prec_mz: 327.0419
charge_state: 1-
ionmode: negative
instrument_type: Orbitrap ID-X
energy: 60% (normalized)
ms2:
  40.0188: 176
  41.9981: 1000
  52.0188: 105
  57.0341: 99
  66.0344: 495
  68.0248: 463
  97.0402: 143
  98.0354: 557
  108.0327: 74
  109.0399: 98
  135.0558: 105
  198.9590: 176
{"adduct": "[M-H]-", "candidate_formulas": "C13H14Cl2N4O2 (-0.6 ppm), C9H6F2N8O4 (+3.6 ppm), C11H12N4O6S (+4.3 ppm); 52 CHNOPSFCl formulas within 5 ppm", "formula": "C13H14Cl2N4O2", "smiles": "CC(NC(=O)Cn1cc(CO)nn1)c1ccc(Cl)cc1Cl"}
